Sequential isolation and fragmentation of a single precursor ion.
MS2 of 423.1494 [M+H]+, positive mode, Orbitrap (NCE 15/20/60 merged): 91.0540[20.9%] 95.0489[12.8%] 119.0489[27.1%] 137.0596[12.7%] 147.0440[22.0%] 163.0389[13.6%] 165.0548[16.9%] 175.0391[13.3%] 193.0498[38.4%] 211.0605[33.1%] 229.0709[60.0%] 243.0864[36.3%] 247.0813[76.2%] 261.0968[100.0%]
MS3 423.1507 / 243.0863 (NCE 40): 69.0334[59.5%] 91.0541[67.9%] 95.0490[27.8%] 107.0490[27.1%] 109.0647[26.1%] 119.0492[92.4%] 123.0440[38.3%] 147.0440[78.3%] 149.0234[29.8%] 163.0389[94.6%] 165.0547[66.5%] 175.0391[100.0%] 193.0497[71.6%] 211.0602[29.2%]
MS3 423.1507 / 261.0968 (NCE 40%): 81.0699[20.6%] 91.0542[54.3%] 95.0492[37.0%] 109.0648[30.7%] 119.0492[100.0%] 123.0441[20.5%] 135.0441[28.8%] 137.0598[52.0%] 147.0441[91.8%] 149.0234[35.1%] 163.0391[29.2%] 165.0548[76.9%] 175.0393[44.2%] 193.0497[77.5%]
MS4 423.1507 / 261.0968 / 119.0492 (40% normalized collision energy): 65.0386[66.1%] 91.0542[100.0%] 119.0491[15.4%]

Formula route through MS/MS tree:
C17H27O12+, minus C6H12O6 gives C11H15O6+
C17H27O12+, minus C6H10O5 gives C11H17O7+, minus C3H10O6 gives C8H7O+
Formula: C17H26O12
Class: Lipids and lipid-like molecules > Prenol lipids > Terpene glycosides
Np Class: Terpenoids; Monoterpenoids; Iridoids monoterpenoids
Smiles: COC(=O)C1=COC(OC2OC(CO)C(O)C(O)C2O)C2C(CO)C(O)C(O)C12
Reported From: Nyctanthes arbor-tristis, Morinda coreia
